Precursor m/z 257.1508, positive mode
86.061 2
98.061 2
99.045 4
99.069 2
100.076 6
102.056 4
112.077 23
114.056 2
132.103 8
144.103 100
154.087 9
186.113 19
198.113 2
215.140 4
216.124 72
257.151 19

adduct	[M+H]+
neutral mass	256.1423
formula	C12H20N2O4
fragments	186.113 C9H16NO3+, 154.087 C8H12NO2+, 144.103 C7H14NO2+, 132.103 C6H14NO2+, 112.077 C6H10NO+
diagnostic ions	100.076 = methylene-morpholinium
smiles	COCC1CN(C(=O)C2CN(C(C)=O)C2)CCO1
instrument	Bruker timsTOF Pro 2
collision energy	20 eV
